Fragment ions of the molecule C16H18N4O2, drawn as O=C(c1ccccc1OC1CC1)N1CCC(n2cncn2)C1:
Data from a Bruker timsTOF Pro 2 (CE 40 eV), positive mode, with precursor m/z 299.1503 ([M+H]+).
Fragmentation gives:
high, above 30% of base peak: 105.0705 [C8H9+] 115.0548 [C9H7+] 133.0288 [C8H5O2+] 133.0654 [C9H9O+]. mid, 5-30%: 77.0392 [C6H5+] 91.0551 [C7H7+] 103.0549 [C8H7+] 105.0342 [C7H5O+] 110.0970 117.0707 [C9H9+] 143.0497 [C10H7O+] 161.0604 [C10H9O2+].
